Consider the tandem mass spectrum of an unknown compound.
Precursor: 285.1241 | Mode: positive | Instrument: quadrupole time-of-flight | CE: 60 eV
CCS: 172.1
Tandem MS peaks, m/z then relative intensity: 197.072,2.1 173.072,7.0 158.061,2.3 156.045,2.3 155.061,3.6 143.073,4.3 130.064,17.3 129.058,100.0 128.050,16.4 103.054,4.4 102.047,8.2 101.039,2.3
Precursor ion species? [M+H]+
Neutral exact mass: 284.1161
Q: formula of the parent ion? C16H17N2O3+
MS2 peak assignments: 173.072 C10H9N2O+, 155.061 C10H7N2+, 129.058 C9H7N+, 128.050 C9H6N+
Note: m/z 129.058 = C9H7N+
Precursor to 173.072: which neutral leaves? C6H8O2
Write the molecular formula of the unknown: C16H16N2O3
Sum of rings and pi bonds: 10
Predicted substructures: carboxylic acid; amide; benzene ring; pyridine
Candidate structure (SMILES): O=C(NC(CC1CC1)C(=O)O)c1cccc2cnccc12
